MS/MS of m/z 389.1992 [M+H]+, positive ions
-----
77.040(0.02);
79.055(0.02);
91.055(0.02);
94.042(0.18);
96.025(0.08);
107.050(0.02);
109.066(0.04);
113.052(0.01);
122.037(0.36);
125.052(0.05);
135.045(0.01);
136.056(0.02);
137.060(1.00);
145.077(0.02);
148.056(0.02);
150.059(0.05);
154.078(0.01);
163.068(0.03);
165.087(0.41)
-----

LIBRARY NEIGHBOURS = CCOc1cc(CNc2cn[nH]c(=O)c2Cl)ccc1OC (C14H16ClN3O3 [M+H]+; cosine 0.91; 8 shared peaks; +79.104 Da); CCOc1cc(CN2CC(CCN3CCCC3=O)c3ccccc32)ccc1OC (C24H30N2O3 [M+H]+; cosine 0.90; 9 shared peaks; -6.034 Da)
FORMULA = C20H25FN4O3
GROUPS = methoxy, urea, benzene ring, pyridine, pyrrolidine, aryl fluoride
SMILES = CCOc1cc(CNC(=O)NC2CCN(c3ncccc3F)C2)ccc1OC
INSTRUMENT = Bruker timsTOF Pro 2
COLLISION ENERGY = 60 eV
CCS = 186.0
